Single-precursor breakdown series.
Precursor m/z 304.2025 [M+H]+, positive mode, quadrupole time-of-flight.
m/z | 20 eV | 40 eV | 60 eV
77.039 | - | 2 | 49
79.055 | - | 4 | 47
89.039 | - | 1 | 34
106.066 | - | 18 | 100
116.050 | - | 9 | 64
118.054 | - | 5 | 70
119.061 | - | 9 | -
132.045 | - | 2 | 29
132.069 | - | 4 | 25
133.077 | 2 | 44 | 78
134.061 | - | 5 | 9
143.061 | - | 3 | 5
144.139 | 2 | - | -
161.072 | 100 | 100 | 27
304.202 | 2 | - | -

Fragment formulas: 161.072 C9H9N2O+, 133.077 C8H9N2+, 132.069 C8H8N2+, 132.045 C8H6NO+, 118.054 C7H6N2+, 79.055 C6H7+
What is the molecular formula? C17H25N3O2
Structure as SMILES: Cc1ccc(-c2n[nH]cc2CNCC(O)C2CCCCC2)o1
